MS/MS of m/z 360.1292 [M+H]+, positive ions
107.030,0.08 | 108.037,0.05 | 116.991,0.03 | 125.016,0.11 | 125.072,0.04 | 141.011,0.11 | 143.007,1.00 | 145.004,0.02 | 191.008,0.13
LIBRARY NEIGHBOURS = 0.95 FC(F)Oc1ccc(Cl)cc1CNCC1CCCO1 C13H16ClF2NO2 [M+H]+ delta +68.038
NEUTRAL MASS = 359.1212
FORMULA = C16H20ClF2N3O2
FRAGMENTS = 191.008 C8H6ClF2O+
SMILES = O=C1NCCN1C1CCN(Cc2cc(Cl)ccc2OC(F)F)CC1
INSTRUMENT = Bruker timsTOF Pro 2
COLLISION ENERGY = 60 eV
CCS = 177.6
